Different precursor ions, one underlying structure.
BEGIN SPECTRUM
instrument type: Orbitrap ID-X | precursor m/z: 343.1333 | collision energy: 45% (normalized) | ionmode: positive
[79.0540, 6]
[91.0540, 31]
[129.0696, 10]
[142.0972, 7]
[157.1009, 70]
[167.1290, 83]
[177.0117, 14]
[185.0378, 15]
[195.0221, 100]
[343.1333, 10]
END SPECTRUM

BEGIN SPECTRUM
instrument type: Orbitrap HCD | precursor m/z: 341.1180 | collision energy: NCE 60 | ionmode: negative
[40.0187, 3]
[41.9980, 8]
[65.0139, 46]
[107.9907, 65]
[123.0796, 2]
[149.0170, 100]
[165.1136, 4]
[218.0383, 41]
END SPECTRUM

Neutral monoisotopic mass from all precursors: 342.1260 from 343.1333 as [M+H]+, 342.1253 from 341.1180 as [M-H]-.
FORMULA: C16H18N6OS
FRAGMENTS: from the [M-H]- precursor, 218.0383 C10H8N3OS-, 165.1136 C8H13N4-, 149.0170 C7H5N2S-, 65.0139 C3HN2-, 41.9980 CNO-
SMILES: c1ccc(-c2cc(C(=O)N3CCn4c(nnc4C(C)C)C3)n[nH]2)s1
NAME: 5-[3-(PROPAN-2-YL)-5H,6H,7H,8H-[1,2,4]TRIAZOLO[4,3-A]PYRAZINE-7-CARBONYL]-3-(THIOPHEN-2-YL)-1H-PYRAZOLE
